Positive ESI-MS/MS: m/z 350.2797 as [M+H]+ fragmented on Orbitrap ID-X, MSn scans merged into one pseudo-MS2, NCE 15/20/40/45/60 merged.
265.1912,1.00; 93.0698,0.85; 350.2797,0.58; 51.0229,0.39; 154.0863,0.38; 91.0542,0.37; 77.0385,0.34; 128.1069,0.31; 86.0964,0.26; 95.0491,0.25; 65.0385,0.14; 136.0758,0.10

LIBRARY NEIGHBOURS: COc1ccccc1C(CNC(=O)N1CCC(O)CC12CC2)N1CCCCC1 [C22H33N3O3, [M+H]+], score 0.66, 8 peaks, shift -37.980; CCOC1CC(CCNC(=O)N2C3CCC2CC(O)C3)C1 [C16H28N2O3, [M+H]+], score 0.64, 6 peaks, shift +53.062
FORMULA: C20H35N3O2
RDBE: 5
GROUPS: alcohol; tertiary amine; urea; piperidine; pyrrolidine
SMILES: N1(C2(CNC(=O)N3C4CCC3CC(O)C4)CCCCC2)CCCCC1
